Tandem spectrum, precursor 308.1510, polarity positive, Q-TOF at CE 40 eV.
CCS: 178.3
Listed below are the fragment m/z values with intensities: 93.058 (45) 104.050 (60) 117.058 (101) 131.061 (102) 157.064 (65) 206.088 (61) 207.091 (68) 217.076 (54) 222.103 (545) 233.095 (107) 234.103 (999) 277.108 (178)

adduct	[M+H]+
neutral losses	CH5N (methylamine) to 277.108
formula	C17H17N5O
smiles	CNC(=O)NCc1cn(-c2ccccc2)nc1-c1ccncc1
